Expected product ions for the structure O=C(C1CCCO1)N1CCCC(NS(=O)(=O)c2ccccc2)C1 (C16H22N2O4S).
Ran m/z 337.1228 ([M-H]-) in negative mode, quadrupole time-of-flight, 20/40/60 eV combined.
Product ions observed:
92.050:3[C6H6N-] 141.001:15[C6H5O2S-] 156.012:40[C6H6NO2S-] 239.078:16 239.086:26[C11H15N2O2S-] 337.123:100[C16H21N2O4S-]
CCS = 178.2
